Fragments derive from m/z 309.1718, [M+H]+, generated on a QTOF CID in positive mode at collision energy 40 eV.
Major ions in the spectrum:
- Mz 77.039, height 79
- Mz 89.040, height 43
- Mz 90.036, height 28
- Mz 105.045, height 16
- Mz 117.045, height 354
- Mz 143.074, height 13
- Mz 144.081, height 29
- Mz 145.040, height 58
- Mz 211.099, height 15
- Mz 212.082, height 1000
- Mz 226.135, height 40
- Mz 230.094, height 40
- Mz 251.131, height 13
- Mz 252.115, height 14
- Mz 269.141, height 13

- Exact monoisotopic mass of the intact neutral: 308.1637
- Which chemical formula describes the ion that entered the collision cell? C18H21N4O+
- Assign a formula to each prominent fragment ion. 212.082 C12H10N3O+, 77.039 C6H5+
- m/z 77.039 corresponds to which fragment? C6H5+
- Precursor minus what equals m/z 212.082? C6H11N
- Any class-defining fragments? 77.039 = phenyl
- Composition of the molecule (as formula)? C18H20N4O
- Ring/double-bond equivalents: 11
- Contained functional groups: amide, benzene ring
- Putative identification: 5-cyclopropyl-1-phenyl-N,N-bis(prop-2-en-1-yl)-1H-1,2,4-triazole-3-carboxamide
- Resolved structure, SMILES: C=CCN(CC=C)C(=O)c1nc(C2CC2)n(-c2ccccc2)n1
